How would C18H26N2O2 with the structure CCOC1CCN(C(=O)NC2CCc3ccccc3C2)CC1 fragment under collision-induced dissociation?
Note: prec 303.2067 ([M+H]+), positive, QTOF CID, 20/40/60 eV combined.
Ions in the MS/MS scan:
84.081 100
91.055 19
112.112 4
115.054 3
116.062 4
128.070 17
130.123 75
131.086 19
156.102 28
257.165 4
303.207 19
CCS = 176.3
